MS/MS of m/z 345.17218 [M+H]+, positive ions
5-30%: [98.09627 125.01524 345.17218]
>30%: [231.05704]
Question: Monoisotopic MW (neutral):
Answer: 344.1655
Question: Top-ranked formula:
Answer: C20H25ClN2O
Question: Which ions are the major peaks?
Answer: 231.05704 C14H12ClO+, 125.01524 C7H6Cl+, 98.09627 C6H12N+
Question: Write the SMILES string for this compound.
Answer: Clc1ccccc1COc1ccc(CNCC2CCNCC2)cc1
Question: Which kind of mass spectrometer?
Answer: Orbitrap ID-X
Question: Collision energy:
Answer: NCE 15%
